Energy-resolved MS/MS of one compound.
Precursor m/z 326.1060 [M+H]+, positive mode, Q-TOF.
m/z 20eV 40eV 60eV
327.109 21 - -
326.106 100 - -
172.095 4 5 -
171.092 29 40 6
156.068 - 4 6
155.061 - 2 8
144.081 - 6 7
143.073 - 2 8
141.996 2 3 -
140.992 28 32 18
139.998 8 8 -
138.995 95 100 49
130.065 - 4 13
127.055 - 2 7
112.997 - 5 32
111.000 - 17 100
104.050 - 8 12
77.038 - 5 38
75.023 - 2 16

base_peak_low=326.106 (C18H17ClN3O+); base_peak_high=111.000 (C6H4Cl+)
Q: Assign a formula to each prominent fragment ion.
171.092 C11H11N2+; 138.995 C7H4ClO+; 130.065 C9H8N+; 111.000 C6H4Cl+; 104.050 C7H6N+; 77.038 C6H5+; 75.023 C6H3+
Formula:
C18H16ClN3O
Predicted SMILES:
O=C(NCCc1cnn(-c2ccccc2)c1)c1ccccc1Cl
Identity:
2-chloro-N-[2-(1-phenyl-1H-pyrazol-4-yl)ethyl]benzamide
